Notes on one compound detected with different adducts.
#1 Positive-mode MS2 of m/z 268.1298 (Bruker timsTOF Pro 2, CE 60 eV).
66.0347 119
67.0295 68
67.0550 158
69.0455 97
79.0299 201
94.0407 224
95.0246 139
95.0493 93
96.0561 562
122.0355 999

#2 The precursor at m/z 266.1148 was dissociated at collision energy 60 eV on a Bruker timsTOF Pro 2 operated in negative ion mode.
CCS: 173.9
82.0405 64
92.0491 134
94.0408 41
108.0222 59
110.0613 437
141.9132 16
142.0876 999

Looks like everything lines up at 267.1225 from 268.1298 as [M+H]+, 267.1221 from 266.1148 as [M-H]- neutral.
Q: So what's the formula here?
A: C12H17N3O4
Q: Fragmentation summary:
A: from the [M-H]- precursor, 142.0876 C7H12NO2-; 110.0613 C6H8NO-; 108.0222 C4H2N3O-; 92.0491 C6H6N-; 82.0405 C3H4N3-
Q: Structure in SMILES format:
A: n1c(NC(=O)C(OC)C2CCC2)ccn1CC(=O)O
